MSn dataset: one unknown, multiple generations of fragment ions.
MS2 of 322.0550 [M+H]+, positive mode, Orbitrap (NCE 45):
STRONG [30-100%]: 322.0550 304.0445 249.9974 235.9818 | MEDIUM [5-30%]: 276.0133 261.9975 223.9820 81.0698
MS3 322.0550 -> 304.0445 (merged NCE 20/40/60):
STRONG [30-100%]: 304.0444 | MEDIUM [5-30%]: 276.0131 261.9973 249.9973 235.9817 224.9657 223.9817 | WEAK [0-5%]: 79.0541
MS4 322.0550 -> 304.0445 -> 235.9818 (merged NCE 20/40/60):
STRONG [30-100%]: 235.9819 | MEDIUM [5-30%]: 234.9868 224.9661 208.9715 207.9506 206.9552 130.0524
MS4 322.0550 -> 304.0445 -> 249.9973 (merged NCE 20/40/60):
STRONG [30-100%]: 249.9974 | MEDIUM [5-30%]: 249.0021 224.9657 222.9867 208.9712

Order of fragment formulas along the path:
C14H17BrN3O+ -(H2O)-> C14H15BrN3+ -(C5H8)-> C9H7BrN3+
C14H17BrN3O+ -(H2O)-> C14H15BrN3+ -(C4H6)-> C10H9BrN3+
1. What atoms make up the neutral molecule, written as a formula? C14H16BrN3O
2. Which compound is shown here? [1-(6-bromoquinazolin-2-yl)piperidin-3-yl]methanol
3. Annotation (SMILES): OCC1CCCN(c2ncc3cc(Br)ccc3n2)C1
